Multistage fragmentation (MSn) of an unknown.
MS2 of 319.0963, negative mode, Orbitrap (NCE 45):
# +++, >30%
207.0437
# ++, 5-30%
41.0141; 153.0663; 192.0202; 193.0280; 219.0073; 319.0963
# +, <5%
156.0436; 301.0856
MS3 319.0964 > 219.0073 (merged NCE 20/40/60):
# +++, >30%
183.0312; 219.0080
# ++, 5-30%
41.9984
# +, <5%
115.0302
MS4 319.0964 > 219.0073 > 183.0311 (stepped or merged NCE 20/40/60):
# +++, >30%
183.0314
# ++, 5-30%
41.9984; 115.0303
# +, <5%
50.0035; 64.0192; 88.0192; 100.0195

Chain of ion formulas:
C15H16ClN4O2- -(C6H12O)-> C9H4ClN4O- -(ClH)-> C9H3N4O-
What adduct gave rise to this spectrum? [M-H]-
Identify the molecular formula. C15H17ClN4O2
Identify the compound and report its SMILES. Cn1nc(-c2ccccc2Cl)nc1NC(=O)C1CCOCC1
